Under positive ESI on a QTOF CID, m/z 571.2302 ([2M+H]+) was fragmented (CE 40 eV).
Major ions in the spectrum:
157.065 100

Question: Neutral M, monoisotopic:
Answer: 285.1113
Question: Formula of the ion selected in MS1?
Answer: C30H31N6O6+
Question: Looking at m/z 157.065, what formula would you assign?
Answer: C11H9O+
Question: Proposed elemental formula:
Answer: C15H15N3O3
Question: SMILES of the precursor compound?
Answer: O=C1NCC(C(=O)NC(c2ccccc2)c2ccco2)N1
